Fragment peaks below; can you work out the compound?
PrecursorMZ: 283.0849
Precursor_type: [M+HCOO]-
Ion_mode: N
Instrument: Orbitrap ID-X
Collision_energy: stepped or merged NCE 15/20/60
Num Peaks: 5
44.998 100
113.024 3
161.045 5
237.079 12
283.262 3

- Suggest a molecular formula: C9H18O5S
- Which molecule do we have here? IPTG
- Elucidated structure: CC(C)SC1OC(CO)C(O)C(O)C1O
